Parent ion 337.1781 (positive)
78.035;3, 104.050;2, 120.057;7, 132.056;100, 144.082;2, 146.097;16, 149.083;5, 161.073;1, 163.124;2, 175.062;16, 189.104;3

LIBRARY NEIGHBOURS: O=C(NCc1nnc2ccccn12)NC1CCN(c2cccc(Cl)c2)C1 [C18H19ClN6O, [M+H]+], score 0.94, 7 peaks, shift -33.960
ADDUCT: [M+H]+
CANDIDATE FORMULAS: C10H22ClFN10 (+2.0 ppm), C17H25ClN4O (-2.6 ppm), C18H20N6O (+2.9 ppm), C15H26F2N2O2S (+7.5 ppm); 39 CHNOPSFCl formulas within 10 ppm
FORMULA: C18H20N6O
FRAGMENTS: 175.062 C8H7N4O+; 146.097 C10H12N+; 132.056 C7H6N3+
SMILES: C(NC(=O)NC1CCN(c2ccccc2)C1)c1nnc2ccccn12
INSTRUMENT: Bruker timsTOF Pro 2
COLLISION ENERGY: 40 eV
